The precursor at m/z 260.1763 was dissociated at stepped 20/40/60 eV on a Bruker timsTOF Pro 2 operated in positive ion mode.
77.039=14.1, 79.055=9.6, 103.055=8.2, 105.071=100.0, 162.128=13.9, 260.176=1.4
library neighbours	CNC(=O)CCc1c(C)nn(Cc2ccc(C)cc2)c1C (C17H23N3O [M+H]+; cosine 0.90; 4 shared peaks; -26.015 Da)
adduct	[M+H]+
formula	C15H21N3O
diagnostic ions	77.039 = phenyl
groups	tertiary amine, benzene ring
smiles	CCc1nc(CN(CC)Cc2ccccc2C)no1
